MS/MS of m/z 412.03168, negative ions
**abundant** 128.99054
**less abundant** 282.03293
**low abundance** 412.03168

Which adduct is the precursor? [M-H]-
Which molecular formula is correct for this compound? C20H13ClFN3O2S
What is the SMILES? N(C(=O)c1c(F)cccc1Cl)c1ccc2c(c1)Sc1ncccc1C(=O)N2C
Which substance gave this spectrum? 2-chloro-6-fluoro-N-(6-methyl-5-oxo-5,6-dihydropyrido[2,3-b][1,5]benzothiazepin-9-yl)benzamide
Which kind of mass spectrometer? Orbitrap ID-X
Collision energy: NCE 30
